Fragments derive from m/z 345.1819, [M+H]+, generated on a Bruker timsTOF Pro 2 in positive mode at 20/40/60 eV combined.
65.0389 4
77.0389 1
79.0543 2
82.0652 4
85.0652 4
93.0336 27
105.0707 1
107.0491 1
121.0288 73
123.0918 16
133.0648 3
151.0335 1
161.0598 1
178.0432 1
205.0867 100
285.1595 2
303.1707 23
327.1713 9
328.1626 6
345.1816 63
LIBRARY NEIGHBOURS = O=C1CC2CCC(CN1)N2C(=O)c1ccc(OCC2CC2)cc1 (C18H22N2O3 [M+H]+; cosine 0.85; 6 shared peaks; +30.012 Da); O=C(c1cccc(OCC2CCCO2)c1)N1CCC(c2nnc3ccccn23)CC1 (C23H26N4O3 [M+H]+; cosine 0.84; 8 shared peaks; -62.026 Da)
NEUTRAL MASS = 344.1736
FORMULA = C19H24N2O4
SMILES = c1c(OCC2CCCO2)cccc1C(=O)N1C2CCC1CC(=O)NC2
